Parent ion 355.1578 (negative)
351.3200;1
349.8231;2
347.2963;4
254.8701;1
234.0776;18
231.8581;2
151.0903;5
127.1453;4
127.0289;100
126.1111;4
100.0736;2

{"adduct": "[M-H]-", "neutral_mass": "356.1649", "candidate_formulas": "C19H21FN4O2 (+0.6 ppm), C15H26F2O7 (+1.2 ppm), C18H26ClFN2O2 (-4.5 ppm), C13H23F3N4O4 (-5.8 ppm); 59 CHNOPSFCl formulas within 10 ppm", "formula": "C19H21FN4O2", "precursor_ion": "C19H20FN4O2-", "fragments": "127.0289 C8H3N2-", "groups": "amide, nitrile, benzene ring, pyrazole, aryl fluoride", "smiles": "O=C(NCc1ccc(C#N)cc1F)c1c2c(nn1CC)C(C)OC(C)C2", "instrument": "Bruker timsTOF Pro 2", "collision_energy": "40 eV", "ccs": "199.2"}
